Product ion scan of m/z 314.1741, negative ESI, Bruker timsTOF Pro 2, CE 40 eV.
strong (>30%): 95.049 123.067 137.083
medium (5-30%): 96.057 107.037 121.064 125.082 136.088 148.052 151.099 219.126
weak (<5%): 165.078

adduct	[M-H]-
fragments	137.083 C6H9N4-, 123.067 C5H7N4-, 96.057 C4H6N3-
formula	C15H21N7O
groups	amide; tertiary amine; aniline nitrogen; pyridine
smiles	c1cc(NC(=O)C2Cn3c(C)nnc3CN2C)cnc1N(C)C
